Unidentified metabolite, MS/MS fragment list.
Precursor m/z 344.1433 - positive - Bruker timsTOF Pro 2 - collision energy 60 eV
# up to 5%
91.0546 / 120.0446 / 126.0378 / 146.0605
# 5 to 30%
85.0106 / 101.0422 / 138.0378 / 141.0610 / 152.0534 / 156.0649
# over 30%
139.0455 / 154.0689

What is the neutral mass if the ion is [M+H]+? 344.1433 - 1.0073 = 343.1360 Da.
Of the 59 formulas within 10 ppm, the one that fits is C18H21N3O2S (+1.7 ppm, RDBE 10).
Product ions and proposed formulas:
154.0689 C8H12NS+, loss of C10H10N2O2
152.0534 C8H10NS+, loss of C10H12N2O2
146.0605 C9H8NO+, loss of C9H14N2OS
141.0610 C7H11NS+, loss of C11H11N2O2
139.0455 C7H9NS+, loss of C11H13N2O2
138.0378 C7H8NS+, loss of C11H14N2O2
120.0446 C7H6NO+, loss of C11H16N2OS
Name: 2-(2-cyanophenoxy)-N-[2-(4-ethyl-5-methyl-1,3-thiazol-2-yl)ethyl]propanamide; Formula: C18H21N3O2S; SMILES: CCc1nc(CCNC(=O)C(C)Oc2ccccc2C#N)sc1C
